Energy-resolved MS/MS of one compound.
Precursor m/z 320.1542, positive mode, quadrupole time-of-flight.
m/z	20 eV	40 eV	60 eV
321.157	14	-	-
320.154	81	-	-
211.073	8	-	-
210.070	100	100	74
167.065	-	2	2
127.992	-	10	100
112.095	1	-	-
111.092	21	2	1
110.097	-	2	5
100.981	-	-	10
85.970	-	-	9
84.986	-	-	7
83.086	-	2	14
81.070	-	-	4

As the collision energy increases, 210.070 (C9H12N3OS+) gives way to 127.992 (C3H2N3OS+) as the dominant ion.
Q: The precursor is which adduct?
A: [M+H]+
Q: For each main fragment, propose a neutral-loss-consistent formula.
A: 210.070 C9H12N3OS+, 127.992 C3H2N3OS+, 111.092 C6H11N2+, 83.086 C6H11+
Q: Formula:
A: C15H21N5OS
Q: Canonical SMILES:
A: C(=O)(Nc1nnc(C2CCCCC2)s1)N(CCC#N)C1CC1
